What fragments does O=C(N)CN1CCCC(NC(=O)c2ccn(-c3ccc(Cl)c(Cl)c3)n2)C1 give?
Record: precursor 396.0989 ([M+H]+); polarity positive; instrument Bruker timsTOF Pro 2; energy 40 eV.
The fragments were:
BIG PEAKS [above 30% of base peak]: 96.0815 [C6H10N+], 141.1032 [C7H13N2O+] | MID-SIZE PEAKS [5-30%]: 87.0556 [C3H7N2O+], 238.9779 [C10H5Cl2N2O+], 322.0516 [C15H14Cl2N3O+], 351.0777 [C16H17Cl2N4O+]
Collision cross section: 200.8
